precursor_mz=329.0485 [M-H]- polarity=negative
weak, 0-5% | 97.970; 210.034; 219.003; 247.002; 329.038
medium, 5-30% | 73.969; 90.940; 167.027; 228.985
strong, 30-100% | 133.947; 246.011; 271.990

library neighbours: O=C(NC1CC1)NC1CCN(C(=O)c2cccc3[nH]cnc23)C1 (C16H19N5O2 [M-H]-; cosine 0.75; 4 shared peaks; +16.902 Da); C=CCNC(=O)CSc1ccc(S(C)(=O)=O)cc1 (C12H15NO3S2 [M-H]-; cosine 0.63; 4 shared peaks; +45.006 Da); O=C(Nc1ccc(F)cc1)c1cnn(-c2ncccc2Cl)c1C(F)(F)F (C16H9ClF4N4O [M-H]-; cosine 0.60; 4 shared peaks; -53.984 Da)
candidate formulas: C20H11ClN2O (-0.6 ppm), C12H15ClN4O3S (+1.3 ppm), C11H13F3O8 (-1.4 ppm), C11H15N4O4PS (+1.9 ppm); 99 CHNOPSFCl formulas within 10 ppm
formula: C12H15ClN4O3S
fragments: 271.990 C9H7ClN3O3S-; 246.011 C8H9ClN3O2S-; 228.985 C8H6ClN2O2S-; 210.034 C8H8N3O2S-; 133.947 C3HClNOS-
smiles: O=C(NC1CC1)NC1CCN(C(=O)c2snc(O)c2Cl)C1
name: 1-[1-(4-chloro-3-hydroxy-1,2-thiazole-5-carbonyl)pyrrolidin-3-yl]-3-cyclopropylurea
instrument: Bruker timsTOF Pro 2
collision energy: 40 eV
ccs: 191.0
